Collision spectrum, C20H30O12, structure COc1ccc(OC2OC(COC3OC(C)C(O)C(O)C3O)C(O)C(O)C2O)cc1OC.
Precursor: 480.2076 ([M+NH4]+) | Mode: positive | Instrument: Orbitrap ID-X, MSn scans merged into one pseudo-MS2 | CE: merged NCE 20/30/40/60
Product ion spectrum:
m/z: 71.049, ab: 86, id: C4H7O+ | m/z: 85.028, ab: 100, id: C4H5O2+ | m/z: 95.049, ab: 33, id: C6H7O+ | m/z: 123.044, ab: 58, id: C7H7O2+ | m/z: 124.052, ab: 25, id: C7H8O2+ | m/z: 129.055, ab: 85, id: C6H9O3+ | m/z: 147.065, ab: 41, id: C6H11O4+ | m/z: 155.070, ab: 53, id: C8H11O3+
